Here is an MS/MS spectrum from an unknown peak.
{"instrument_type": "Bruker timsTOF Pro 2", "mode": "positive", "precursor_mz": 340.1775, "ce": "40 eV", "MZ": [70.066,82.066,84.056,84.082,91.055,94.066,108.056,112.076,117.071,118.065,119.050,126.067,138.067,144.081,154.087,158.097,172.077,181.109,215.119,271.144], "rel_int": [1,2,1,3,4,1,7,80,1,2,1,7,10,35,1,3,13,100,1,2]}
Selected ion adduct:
[M+H]+
What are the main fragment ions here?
181.109 C8H13N4O+; 144.081 C10H10N+; 112.076 C6H10NO+
How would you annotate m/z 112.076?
C6H10NO+
Elemental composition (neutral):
C18H21N5O2
Functional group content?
tertiary amine, benzene ring, morpholine
Structure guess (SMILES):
Cc1ccc(-c2cc(CN3CCOC(Cn4cncn4)C3)on2)cc1
